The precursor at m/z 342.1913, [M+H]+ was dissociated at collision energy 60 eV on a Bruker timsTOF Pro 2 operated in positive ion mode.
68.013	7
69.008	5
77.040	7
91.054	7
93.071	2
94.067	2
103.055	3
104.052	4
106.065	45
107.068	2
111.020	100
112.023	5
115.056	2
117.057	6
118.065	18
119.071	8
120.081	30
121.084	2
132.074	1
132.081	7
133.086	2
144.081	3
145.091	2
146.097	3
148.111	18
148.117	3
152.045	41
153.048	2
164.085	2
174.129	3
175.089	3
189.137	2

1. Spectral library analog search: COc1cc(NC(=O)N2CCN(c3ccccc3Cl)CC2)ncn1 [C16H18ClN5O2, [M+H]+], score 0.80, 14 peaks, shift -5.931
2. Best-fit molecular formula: C18H23N5O2
3. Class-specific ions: 77.040 = phenyl
4. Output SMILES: CCC1CN(c2ccccc2)CCN1C(=O)Nc1cc(OC)ncn1
5. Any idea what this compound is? 2-ethyl-N-(6-methoxypyrimidin-4-yl)-4-phenylpiperazine-1-carboxamide
